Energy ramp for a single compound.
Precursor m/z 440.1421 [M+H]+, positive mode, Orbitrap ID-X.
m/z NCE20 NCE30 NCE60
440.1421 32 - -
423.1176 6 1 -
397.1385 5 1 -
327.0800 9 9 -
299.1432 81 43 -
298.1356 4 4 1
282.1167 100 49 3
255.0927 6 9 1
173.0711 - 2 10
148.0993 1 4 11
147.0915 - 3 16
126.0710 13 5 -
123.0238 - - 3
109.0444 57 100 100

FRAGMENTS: 148.0993 C9H12N2+; 147.0915 C9H11N2+; 126.0710 C7H9FN+; 109.0444 C7H6F+
FORMULA: C23H22FN3O3S
SMILES: O=C(NCc1ccc(F)cc1)Nc1ccc2c(c1)N(S(=O)(=O)c1ccccc1)CCC2
